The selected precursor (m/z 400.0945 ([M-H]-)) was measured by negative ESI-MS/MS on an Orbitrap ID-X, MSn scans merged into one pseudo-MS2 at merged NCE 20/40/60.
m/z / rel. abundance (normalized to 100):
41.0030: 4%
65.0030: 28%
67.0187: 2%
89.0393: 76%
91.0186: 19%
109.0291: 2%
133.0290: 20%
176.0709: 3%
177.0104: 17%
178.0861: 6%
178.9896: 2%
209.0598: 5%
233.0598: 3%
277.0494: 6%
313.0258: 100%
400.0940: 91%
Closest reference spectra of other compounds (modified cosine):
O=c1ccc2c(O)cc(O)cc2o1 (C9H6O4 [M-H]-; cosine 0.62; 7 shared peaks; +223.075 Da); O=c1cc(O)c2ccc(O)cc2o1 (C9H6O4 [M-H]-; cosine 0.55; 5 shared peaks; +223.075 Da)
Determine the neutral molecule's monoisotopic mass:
401.1030
MolecularFormula:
C21H20ClNO5
Chemical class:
Flavones
Substance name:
riviciclib
SMILES:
CN1CCC(c2c(O)cc(O)c3c(=O)cc(-c4ccccc4Cl)oc23)C1CO
